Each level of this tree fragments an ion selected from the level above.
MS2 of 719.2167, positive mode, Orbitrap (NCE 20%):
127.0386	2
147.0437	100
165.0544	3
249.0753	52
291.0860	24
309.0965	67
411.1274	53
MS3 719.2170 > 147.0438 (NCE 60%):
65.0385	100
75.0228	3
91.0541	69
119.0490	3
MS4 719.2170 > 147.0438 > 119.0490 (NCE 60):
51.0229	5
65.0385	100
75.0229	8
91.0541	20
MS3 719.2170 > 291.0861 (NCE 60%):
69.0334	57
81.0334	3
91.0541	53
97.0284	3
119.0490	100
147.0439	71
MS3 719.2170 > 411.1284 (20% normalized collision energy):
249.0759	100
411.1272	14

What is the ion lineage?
C34H39O17+ -(C25H32O15)-> C9H7O2+ -(CO)-> C8H7O+
C34H39O17+ -(C19H24O11)-> C15H15O6+
C34H39O17+ -(C15H16O7)-> C19H23O10+
What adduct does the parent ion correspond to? [M+H]+. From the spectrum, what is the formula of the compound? C34H38O17. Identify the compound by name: Aloenin B. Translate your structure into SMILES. Oc1ccc(C=CC(=O)OC2C(Oc3cc(OC4OC(CO)C(O)C(O)C4O)cc(C)c3-c3cc(OC)cc(=O)o3)OC(CO)C(O)C2O)cc1. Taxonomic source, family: Asphodelaceae.
